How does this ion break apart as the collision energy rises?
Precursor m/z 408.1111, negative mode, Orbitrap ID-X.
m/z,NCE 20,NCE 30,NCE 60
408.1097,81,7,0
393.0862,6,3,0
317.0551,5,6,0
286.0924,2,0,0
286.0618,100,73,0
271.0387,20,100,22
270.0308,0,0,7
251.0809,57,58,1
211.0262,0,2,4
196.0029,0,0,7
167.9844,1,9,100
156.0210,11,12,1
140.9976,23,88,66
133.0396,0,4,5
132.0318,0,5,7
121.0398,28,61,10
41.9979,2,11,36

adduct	[M-H]-
fragments	251.0809 C15H11N2O2-; 167.9844 C7H3ClNO2-; 121.0398 C6H5N2O-; 41.9979 CNO-
formula	C22H20ClN3O3
smiles	COc1ccc(NC(=O)C(Cc2ccccc2)NC(=O)c2cccnc2)cc1Cl
